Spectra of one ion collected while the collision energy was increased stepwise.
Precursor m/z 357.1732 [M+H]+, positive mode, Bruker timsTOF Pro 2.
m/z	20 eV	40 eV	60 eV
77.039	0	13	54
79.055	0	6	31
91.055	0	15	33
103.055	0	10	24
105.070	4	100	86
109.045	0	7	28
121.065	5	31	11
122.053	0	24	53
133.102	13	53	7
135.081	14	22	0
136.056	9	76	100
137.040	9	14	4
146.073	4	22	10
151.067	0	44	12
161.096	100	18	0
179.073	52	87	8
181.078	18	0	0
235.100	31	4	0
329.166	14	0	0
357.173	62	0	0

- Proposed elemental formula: C19H21FN4O2
- Title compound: 1-(2,6-dimethylphenoxy)-3-[5-(4-fluoro-3-methylphenyl)-2H-1,2,3,4-tetrazol-2-yl]propan-2-ol
- Identify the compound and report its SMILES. Cc1cc(-c2nnn(CC(O)COc3c(C)cccc3C)n2)ccc1F
